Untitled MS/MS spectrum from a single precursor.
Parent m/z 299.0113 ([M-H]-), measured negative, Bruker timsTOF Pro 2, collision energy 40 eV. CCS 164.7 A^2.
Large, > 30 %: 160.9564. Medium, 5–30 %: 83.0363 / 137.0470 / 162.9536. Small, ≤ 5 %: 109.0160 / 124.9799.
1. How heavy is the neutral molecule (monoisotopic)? 300.0181
2. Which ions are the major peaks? 160.9564 C6H3Cl2O-; 137.0470 C5H5N4O-; 83.0363 C2H3N4-
3. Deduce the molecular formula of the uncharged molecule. C11H10Cl2N4O2
4. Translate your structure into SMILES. CC(Oc1cccc(Cl)c1Cl)C(=O)Nc1nnc[nH]1
